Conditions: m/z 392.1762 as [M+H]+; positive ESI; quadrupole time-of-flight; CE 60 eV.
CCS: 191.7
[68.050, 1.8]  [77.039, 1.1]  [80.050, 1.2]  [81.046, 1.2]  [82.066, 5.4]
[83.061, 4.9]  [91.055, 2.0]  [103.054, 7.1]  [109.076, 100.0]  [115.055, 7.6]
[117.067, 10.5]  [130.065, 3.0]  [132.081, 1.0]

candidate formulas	C18H25N5O3S (+2.8 ppm), C12H28Cl2FN7O2 (+6.1 ppm), C11H26FN5O9 (-6.5 ppm); 97 CHNOPSFCl formulas within 10 ppm
formula	C18H25N5O3S
precursor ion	C18H26N5O3S+
diagnostic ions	91.055 = benzyl/tropylium
smiles	CC(NC(=O)N1CCc2c(cccc2S(=O)(=O)N(C)C)C1)c1ccn(C)n1
